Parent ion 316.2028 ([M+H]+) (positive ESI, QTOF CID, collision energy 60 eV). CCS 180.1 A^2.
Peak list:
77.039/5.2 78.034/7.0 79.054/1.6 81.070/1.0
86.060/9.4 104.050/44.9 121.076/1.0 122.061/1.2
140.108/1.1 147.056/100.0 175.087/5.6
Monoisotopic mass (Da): 315.1947. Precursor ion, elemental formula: C18H26N3O2+. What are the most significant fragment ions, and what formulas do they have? 175.087 C10H11N2O+, 147.056 C8H7N2O+, 104.050 C7H6N+, 86.060 C4H8NO+, 78.034 C5H4N+. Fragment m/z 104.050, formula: C7H6N+. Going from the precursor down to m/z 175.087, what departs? C8H15NO. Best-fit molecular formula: C18H25N3O2. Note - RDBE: 8. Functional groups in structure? urea, pyridine, morpholine. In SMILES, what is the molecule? O=C(Nc1ccc(C2CCC2)cn1)N1CCOCC1CC1CC1.
